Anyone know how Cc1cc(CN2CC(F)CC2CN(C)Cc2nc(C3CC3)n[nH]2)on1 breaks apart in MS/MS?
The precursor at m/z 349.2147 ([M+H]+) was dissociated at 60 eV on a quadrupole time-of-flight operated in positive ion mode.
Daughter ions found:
- 68.050 15 (C4H6N+)
- 80.051 4
- 82.066 3 (C5H8N+)
- 94.066 11
- 96.045 100 (C5H6NO+)
- 102.072 6 (C5H9FN+)
- 106.066 4
- 108.081 6 (C7H10N+)
- 114.072 28 (C6H9FN+)
- 118.066 4
- 122.072 5
- 126.072 4 (C7H9FN+)
- 128.088 6 (C7H11FN+)
- 183.094 3 (C9H12FN2O+)
- 197.109 5 (C10H14FN2O+)
